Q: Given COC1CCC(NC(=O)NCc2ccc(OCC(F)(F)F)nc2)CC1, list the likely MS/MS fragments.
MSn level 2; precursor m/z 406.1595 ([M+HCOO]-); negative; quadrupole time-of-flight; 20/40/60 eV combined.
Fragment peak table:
360.155 100
176.032 34
406.159 28
176.039 8
79.000 8
205.060 7
136.021 4
121.044 4
122.043 4
185.053 3
99.007 3
68.997 3
136.019 3
99.005 2
